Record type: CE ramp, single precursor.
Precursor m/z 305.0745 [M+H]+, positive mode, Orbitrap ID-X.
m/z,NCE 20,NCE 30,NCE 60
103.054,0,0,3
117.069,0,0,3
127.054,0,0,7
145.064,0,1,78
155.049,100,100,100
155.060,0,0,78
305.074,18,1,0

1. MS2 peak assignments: 155.049 C11H7O+
2. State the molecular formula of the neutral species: C18H12N2OS
3. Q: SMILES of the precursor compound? O=C(Nc1nc2ccccc2s1)c1ccc2ccccc2c1
